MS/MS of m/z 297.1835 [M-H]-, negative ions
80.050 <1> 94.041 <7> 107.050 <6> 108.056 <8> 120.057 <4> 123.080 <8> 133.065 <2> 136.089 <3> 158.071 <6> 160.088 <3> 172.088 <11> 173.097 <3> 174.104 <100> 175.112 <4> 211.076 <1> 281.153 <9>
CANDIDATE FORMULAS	C16H22N6 (+0.6 ppm), C13H23FN6O (-3.2 ppm), C10H27ClN6O2 (+8.0 ppm), C9H27N6O3P (+8.6 ppm), C11H28FN4O2P (-8.8 ppm); 16 CHNOPSFCl formulas within 10 ppm
FORMULA	C16H22N6
FRAGMENTS	281.153 C15H17N6-; 174.104 C10H12N3-; 172.088 C10H10N3-
SMILES	CC(C)c1n[nH]c(C2CN(c3cnccn3)CC2C2CC2)n1
INSTRUMENT	Bruker timsTOF Pro 2
COLLISION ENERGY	60 eV
CCS	190.0
